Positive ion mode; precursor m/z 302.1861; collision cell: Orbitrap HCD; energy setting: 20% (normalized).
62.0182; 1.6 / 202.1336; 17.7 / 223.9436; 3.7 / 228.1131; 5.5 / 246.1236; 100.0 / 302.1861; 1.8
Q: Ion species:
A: [M+H]+
Q: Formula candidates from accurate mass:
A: C17H23N3O2 (-0.7 ppm), C8H25FN7O2P (-1.0 ppm), C9H25ClFN7O (-1.6 ppm), C12H24ClN7 (+2.2 ppm), C14H24FN3O3 (-4.5 ppm); 10 CHNOPSFCl formulas within 5 ppm
Q: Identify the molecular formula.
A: C17H23N3O2
Q: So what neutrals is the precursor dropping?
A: C4H8 (butene) to 246.1236, C5H8O2 (a Boc group, as isobutene + CO2) to 202.1336
Q: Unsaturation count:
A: 8
Q: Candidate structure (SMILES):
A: Cn1c(C2CCN(C(=O)OC(C)(C)C)C2)nc2ccccc21
